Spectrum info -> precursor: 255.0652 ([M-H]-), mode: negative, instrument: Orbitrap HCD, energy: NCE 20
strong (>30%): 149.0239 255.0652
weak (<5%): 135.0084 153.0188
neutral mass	256.0736
formula	C15H12O4
np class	Shikimates and Phenylpropanoids; Isoflavonoids
smiles	O=C1c2ccc(O)cc2OCC1c1ccc(O)cc1
name	dihydrodaidzein
